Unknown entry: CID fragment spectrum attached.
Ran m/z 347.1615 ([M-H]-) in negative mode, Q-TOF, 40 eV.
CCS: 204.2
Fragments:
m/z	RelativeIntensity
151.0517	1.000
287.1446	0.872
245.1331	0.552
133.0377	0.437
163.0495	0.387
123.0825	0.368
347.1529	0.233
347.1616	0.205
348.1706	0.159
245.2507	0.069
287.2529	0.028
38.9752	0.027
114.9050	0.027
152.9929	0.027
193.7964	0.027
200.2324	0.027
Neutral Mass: 348.1685
Precursor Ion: C18H23N2O5-
Formula: C18H24N2O5
Groups: carboxylic acid, amide, methoxy, pyridine, piperidine
Smiles: COc1cc(C)cnc1C(=O)N1CCC(C2CCC(C(=O)O)O2)CC1
